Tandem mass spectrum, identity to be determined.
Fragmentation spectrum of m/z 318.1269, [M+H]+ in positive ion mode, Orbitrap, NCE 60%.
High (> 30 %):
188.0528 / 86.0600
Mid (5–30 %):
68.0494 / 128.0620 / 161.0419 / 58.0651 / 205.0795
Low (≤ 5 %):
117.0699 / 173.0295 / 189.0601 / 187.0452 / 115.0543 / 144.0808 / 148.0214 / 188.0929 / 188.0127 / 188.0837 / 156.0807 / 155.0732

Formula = C16H19N3O2S
Smiles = Cc1ncsc1-c1ccc(CNC(=O)C2CC(O)CN2)cc1
